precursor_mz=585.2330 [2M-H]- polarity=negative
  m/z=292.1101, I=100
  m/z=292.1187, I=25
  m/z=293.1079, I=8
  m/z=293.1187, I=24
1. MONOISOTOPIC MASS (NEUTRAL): 293.1198
2. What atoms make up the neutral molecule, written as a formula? C14H19N3O2S
3. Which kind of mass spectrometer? Bruker timsTOF Pro 2
4. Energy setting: 20 eV
5. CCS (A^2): 236.2
